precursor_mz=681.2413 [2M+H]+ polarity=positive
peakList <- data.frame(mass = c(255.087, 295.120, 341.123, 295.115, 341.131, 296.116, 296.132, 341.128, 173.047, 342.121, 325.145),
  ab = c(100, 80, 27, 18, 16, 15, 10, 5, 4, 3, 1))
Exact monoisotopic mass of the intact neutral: 340.1172
So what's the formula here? C17H16N4O4
Elemental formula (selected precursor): C34H33N8O8+
Unsaturation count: 12
Which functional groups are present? carboxylic acid, amide, benzene ring, pyridine, pyrazole
Top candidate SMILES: c1nn(C(C)(C)C(=O)O)cc1NC(=O)c1cc(O)nc2ccccc12
Instrument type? Bruker timsTOF Pro 2
Collision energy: 60 eV
Collision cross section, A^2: 235.2
